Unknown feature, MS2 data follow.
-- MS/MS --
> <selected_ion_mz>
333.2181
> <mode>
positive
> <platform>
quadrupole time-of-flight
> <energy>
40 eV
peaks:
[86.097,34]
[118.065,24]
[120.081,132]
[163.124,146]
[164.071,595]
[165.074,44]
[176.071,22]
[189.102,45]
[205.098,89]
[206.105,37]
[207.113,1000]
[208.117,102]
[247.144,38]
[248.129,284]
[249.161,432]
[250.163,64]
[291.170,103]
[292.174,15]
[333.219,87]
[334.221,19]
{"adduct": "[M+H]+", "formula": "C19H28N2O3", "smiles": "CC(C)N1CCN(c2ccc(C(=O)OC3CCOCC3)cc2)CC1"}
